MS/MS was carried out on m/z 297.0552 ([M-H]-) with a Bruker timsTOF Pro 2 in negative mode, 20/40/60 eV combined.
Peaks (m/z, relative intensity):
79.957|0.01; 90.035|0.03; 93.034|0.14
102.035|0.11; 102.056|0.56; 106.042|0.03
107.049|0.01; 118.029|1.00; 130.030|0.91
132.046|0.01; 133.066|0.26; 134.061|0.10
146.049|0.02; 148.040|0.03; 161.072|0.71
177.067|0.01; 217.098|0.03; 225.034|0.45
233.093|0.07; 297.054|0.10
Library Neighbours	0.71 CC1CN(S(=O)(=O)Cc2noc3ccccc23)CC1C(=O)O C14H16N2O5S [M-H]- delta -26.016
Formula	C12H14N2O5S
Fragments	130.030 C8H4NO-; 118.029 C7H4NO-; 102.056 C4H8NO2-
Rdbe	7
Smiles	CN(CCC(=O)O)S(=O)(=O)Cc1noc2ccccc12
Name	3-[N-methyl(1,2-benzoxazol-3-yl)methanesulfonamido]propanoic acid
